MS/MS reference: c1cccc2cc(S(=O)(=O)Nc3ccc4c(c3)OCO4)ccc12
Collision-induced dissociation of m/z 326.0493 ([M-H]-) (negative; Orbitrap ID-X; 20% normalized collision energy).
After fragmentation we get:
191.0163:0.08 297.0456:0.04 298.0533:0.09 326.0481:1.00
